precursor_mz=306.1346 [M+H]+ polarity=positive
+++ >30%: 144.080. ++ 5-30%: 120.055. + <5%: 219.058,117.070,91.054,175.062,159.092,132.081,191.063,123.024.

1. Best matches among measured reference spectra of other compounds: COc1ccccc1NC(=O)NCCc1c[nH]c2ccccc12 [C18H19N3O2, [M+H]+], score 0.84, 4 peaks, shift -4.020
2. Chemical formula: C17H15N5O
3. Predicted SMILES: O=C(NCCc1c[nH]c2ccccc12)c1ccc2nccn2n1
4. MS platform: Orbitrap ID-X
5. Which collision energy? 45% (normalized)
